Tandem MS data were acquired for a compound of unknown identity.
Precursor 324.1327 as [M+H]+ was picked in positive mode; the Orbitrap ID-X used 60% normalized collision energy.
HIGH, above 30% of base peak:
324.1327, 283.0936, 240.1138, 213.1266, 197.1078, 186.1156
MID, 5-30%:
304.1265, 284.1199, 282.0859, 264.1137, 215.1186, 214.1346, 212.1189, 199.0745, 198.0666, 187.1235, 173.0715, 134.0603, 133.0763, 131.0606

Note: [M+H]+ assumed; M = 324.1327 - 1.0073 = 323.1254 Da.
Neutral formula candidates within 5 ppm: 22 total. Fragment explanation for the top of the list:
C11H14FN9O2 -0.1 ppm, 85%
C16H16F3N3O +2.7 ppm, 93%
C18H17N3O3 -4.9 ppm, 80%
In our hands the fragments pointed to C16H16F3N3O: +2.7 ppm, RDBE 9.
Fragment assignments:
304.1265 C16H16F2N3O+, loss of hydrogen fluoride (FH)
283.0936 C13H12F3N3O+, loss of C3H5
282.0859 C13H11F3N3O+, loss of C3H6
264.1137 C16H14N3O+, loss of F3H3
240.1138 C14H14N3O+, loss of C2H3F3
197.1078 C13H13N2+, loss of C3H4F3NO
186.1156 C12H14N2+, loss of C4H3F3NO
Explained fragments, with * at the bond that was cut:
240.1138 *C(=O)Nc1cccc(-c2cn3c(n2)CCCC3)c1
197.1078 *c1cccc(-c2cn3c(n2)CCCC3)c1
Formula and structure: C16H16F3N3O; O=C(CC(F)(F)F)Nc1cccc(-c2cn3c(n2)CCCC3)c1
